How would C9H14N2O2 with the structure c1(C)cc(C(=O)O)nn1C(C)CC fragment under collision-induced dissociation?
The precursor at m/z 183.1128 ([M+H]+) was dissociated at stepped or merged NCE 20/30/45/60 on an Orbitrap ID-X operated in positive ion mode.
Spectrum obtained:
MZ=53.0383|INT=0.07
MZ=57.0696|INT=0.25 "C4H9+"
MZ=83.0600|INT=0.14 "C4H7N2+"
MZ=109.0393|INT=0.22 "C5H5N2O+"
MZ=127.0499|INT=0.65 "C5H7N2O2+"
MZ=165.1022|INT=0.08 "C9H13N2O+"
MZ=183.1128|INT=1.00 "C9H15N2O2+"
